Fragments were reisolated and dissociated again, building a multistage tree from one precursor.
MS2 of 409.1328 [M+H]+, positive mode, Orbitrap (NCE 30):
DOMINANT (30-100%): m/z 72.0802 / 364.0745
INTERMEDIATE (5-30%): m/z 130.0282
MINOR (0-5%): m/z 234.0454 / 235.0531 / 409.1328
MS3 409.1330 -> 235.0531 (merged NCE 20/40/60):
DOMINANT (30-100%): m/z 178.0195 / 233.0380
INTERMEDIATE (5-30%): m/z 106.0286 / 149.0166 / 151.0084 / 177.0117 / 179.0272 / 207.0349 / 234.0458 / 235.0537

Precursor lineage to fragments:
C21H21N4O3S+ -(C10H10N2O)-> C11H11N2O2S+
formula: C21H20N4O3S
smiles: CN(C)CCN(C(=O)c1ccc(C#N)cc1)c1nc2cc3c(cc2s1)OCCO3
